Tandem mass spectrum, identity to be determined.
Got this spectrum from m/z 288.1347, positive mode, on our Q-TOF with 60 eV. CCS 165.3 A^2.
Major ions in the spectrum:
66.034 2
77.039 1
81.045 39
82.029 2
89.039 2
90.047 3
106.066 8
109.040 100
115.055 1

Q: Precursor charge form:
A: [M+H]+
Q: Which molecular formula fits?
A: C15H17N3O3
Q: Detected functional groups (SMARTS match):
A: carboxylic acid, amide, benzene ring, imidazole
Q: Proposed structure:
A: Cc1nc(C(=O)Nc2ccc(CC(C)C(=O)O)cc2)c[nH]1
Q: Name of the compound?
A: 2-methyl-3-[4-(2-methyl-1H-imidazole-4-amido)phenyl]propanoic acid
